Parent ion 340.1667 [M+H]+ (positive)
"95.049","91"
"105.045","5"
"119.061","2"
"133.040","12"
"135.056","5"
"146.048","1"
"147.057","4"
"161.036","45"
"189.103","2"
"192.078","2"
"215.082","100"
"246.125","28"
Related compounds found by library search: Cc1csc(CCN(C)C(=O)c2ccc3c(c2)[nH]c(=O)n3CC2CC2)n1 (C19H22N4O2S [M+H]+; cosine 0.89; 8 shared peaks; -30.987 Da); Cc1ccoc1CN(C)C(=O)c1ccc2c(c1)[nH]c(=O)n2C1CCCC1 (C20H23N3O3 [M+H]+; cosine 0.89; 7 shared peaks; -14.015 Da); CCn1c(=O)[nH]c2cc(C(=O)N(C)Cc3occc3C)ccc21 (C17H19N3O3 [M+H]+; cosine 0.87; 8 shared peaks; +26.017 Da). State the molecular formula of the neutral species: C19H21N3O3. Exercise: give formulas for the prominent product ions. 246.125 C13H16N3O2+; 215.082 C12H11N2O2+; 161.036 C8H5N2O2+; 147.057 C8H7N2O+; 135.056 C7H7N2O+; 133.040 C7H5N2O+; 105.045 C6H5N2+; 95.049 C6H7O+. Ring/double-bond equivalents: 11. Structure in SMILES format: c12ccc(C(=O)N(C)Cc3ccc(C)o3)cc1[nH]c(=O)n2CC1CC1. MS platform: Bruker timsTOF Pro 2. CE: stepped 20/40/60 eV. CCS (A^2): 187.9.
